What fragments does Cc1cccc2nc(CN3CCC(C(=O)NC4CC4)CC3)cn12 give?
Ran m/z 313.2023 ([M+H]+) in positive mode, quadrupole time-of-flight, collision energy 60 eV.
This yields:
Peak m/z;I (%)
90.035;5
91.054;3
92.050;24
117.045;26
118.065;4
119.061;57
133.077;3
143.061;3
145.077;100
Ion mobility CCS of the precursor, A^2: 176.8
